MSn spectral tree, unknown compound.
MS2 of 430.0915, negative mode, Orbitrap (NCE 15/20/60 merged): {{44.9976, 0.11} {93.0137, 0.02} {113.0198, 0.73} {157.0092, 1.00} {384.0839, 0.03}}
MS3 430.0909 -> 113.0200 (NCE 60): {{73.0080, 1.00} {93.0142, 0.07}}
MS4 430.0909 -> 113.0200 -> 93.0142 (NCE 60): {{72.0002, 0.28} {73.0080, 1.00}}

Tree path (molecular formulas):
C19H16F4NO6- -(C13H13F2NO6)-> C6H3F2- -(FH)-> C6H2F-
adduct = [M+HCOO]-
formula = C18H15F4NO4
smiles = O(CCNC(=O)c1ccc(F)c(F)c1)CCOC(=O)c1ccc(F)c(F)c1
